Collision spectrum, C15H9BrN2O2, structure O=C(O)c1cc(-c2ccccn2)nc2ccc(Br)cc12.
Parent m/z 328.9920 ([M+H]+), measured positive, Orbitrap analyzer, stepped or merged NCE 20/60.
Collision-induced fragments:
328.9918;100  206.0838;22  205.0761;13  282.9868;11  285.0024;8  96.0442;5  250.0736;4  194.0837;3  300.9971;3  204.0682;3  238.0737;3
